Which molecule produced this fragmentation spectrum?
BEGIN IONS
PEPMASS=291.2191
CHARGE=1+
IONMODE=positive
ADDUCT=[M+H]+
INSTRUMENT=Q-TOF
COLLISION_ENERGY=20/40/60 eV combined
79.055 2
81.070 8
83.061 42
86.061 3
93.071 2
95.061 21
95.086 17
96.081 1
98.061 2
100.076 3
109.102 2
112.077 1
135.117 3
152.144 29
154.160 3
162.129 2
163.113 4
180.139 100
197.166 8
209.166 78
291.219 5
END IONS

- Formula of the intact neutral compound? C16H26N4O
- Identify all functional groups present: urea; piperidine; pyrazole
- Report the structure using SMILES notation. Cc1n[nH]cc1CNC(=O)N1CCCC2(CCCCC2)C1
